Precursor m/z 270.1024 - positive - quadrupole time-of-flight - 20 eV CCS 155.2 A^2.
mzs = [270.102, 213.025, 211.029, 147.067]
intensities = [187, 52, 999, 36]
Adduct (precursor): [M+H]+. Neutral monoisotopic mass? 269.0946. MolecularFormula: C10H15N5O2S. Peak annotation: 211.029 C7H7N4O2S+, 147.067 C7H7N4+. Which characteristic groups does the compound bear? sulfonamide, pyridine. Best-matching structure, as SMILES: CCN(C)S(=O)(=O)NCc1nnc2ccccn12.
